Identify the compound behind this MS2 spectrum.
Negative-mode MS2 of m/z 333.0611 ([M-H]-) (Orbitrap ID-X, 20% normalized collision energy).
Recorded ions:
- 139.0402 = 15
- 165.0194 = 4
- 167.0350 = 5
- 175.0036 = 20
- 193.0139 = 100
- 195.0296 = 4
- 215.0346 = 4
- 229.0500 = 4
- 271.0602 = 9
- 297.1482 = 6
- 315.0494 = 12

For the [M-H]- case the neutral comes to 333.0611 + 1.0073 = 334.0684 Da.
Candidates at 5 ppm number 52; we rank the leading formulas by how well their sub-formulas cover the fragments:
C10H21ClFN2O3PS +0.2 ppm, 96%
C16H14O8 -1.5 ppm, 96%
C10H15N4O7P +1.6 ppm, 96%
C9H17ClF2N4O3S +1.7 ppm, 96%
C14H16F2O5S -0.8 ppm, 94%
Parsimony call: C16H14O8 (-1.5 ppm, RDBE 10) beats C10H15N4O7P, which covers the fragments equally but needs more heteroatom kinds.
Peak-by-peak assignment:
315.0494 C16H11O7-, loss of water (H2O)
271.0602 C15H11O5-, loss of CH2O3
229.0500 C13H9O4-, loss of C3H4O4
195.0296 C9H7O5-, loss of C7H6O3
193.0139 C9H5O5-, loss of C7H8O3
175.0036 C9H3O4-, loss of C7H10O4
167.0350 C8H7O4-, loss of C8H6O4
165.0194 C8H5O4-, loss of C8H8O4
139.0402 C7H7O3-, loss of C9H6O5
It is Cedrin, C16H14O8; SMILES string Cc1c(O)cc2c(c1O)C(=O)C(O)C(c1cc(O)c(O)c(O)c1)O2.
What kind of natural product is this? Shikimates and Phenylpropanoids > Flavonoids
Family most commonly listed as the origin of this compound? Pinaceae
